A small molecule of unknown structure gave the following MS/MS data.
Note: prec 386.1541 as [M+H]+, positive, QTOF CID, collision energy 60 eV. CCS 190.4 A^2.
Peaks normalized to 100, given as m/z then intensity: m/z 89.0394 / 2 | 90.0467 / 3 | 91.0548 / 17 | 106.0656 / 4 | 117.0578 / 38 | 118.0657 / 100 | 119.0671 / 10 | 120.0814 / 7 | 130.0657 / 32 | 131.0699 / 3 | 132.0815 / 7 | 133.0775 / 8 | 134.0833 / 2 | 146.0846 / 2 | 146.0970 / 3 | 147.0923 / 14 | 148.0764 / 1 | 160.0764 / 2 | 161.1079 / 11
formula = C20H23N3O3S
smiles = CN1CCN(S(=O)(=O)c2ccc3c(c2)C(C)(C)C(=O)N3)c2ccccc2C1
name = 3,3-dimethyl-5-[(4-methyl-2,3,4,5-tetrahydro-1H-1,4-benzodiazepin-1-yl)sulfonyl]-2,3-dihydro-1H-indol-2-one
